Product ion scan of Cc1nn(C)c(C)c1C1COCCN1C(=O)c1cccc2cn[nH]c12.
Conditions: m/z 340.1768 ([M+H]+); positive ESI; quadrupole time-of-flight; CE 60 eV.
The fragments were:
82.065/9
90.034/52
94.065/3
109.077/9
117.045/87
123.092/13
124.100/10
135.092/3
138.080/2
144.056/100
145.040/54
153.103/15
188.083/4
Collision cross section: 168.8
